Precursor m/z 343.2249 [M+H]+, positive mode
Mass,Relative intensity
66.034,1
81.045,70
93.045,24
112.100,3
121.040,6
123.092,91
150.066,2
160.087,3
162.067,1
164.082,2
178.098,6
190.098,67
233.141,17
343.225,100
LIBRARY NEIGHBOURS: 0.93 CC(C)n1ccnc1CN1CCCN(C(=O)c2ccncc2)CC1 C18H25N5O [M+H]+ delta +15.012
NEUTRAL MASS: 342.2168
FORMULA: C18H26N6O
FRAGMENTS: 233.141 C12H17N4O+, 190.098 C10H12N3O+, 123.092 C7H11N2+, 93.045 C5H5N2+, 81.045 C4H5N2+
RDBE: 9
GROUPS: amide, tertiary amine, imidazole
SMILES: Cc1cnc(C(=O)N2CCCN(Cc3nccn3C(C)C)CC2)cn1
INSTRUMENT: Bruker timsTOF Pro 2
COLLISION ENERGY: stepped 20/40/60 eV
CCS: 183.4
